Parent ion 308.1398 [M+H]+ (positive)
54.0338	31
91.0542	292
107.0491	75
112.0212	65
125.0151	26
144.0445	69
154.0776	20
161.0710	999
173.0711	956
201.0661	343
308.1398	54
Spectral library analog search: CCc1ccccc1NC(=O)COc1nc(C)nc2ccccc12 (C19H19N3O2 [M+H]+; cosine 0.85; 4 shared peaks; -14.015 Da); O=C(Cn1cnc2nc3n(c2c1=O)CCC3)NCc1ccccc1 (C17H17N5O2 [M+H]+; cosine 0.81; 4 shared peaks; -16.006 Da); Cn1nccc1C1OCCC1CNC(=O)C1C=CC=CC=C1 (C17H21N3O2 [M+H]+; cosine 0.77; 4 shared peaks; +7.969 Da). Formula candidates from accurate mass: C9H19FN7O2P (+1.1 ppm), C18H17N3O2 (+1.5 ppm), C8H15F2N9O2 (+2.8 ppm), C10H21N5O4S (+3.6 ppm), C13H18ClN7 (+4.2 ppm); 18 CHNOPSFCl formulas within 5 ppm. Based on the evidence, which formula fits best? C18H17N3O2. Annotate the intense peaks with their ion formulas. 201.0661 C11H9N2O2+, 173.0711 C10H9N2O+, 161.0710 C9H9N2O+, 144.0445 C9H6NO+, 91.0542 C7H7+, 54.0338 C3H4N+. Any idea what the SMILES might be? Cc1nc(OCC(=O)NCc2ccccc2)c2ccccc2n1. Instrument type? Orbitrap ID-X. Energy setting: NCE 45%.
